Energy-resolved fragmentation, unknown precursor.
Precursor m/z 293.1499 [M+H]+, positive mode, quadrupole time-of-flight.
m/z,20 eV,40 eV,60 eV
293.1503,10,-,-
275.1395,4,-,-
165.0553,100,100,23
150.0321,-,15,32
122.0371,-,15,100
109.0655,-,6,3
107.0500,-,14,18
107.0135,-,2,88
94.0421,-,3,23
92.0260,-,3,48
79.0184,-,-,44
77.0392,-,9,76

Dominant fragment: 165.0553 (C9H9O3+) at low energy, 122.0371 (C7H6O2+) at high energy.
MS2 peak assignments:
165.0553 C9H9O3+; 122.0371 C7H6O2+; 107.0500 C7H7O+; 107.0135 C6H3O2+; 94.0421 C6H6O+; 92.0260 C6H4O+; 79.0184 C5H3O+; 77.0392 C6H5+
Neutral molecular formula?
C15H20N2O4
Top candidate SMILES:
COc1ccc(OC)c(C(=O)NC2CCCCNC2=O)c1
Compound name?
2,5-dimethoxy-N-(2-oxoazepan-3-yl)benzamide
